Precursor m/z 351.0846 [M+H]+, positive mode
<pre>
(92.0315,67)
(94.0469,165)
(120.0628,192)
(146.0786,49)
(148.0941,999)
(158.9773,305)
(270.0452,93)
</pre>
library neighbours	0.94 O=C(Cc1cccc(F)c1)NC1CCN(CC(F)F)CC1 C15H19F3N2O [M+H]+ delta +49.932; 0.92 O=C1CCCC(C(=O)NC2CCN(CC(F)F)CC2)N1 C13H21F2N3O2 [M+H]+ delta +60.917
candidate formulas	C10H20FO10P (-1.4 ppm), C15H18Cl2F2N2O (+2.6 ppm), C12H22Cl2F2N2OS (-7.1 ppm), C15H17F3O4S (-7.5 ppm); 124 CHNOPSFCl formulas within 10 ppm
formula	C15H18Cl2F2N2O
rdbe	6
groups	amide; tertiary amine; benzene ring; piperidine; aryl chloride
smiles	O=C(Cc1ccc(Cl)c(Cl)c1)NC1CCN(CC(F)F)CC1
name	2-(3,4-dichlorophenyl)-N-[1-(2,2-difluoroethyl)piperidin-4-yl]acetamide
instrument	Bruker timsTOF Pro 2
collision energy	40 eV
ccs	180.1
